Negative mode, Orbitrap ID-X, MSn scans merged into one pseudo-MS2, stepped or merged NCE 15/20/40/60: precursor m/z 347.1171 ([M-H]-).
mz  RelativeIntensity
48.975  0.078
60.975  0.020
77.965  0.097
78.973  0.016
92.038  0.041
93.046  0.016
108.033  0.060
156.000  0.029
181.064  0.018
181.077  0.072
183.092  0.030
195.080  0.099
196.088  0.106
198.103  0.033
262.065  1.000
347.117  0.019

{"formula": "C16H20N4O3S", "smiles": "Cc1cccc(Nc2ccncc2S(=O)(=O)NC(=O)NC(C)C)c1", "name": "Torasemide"}
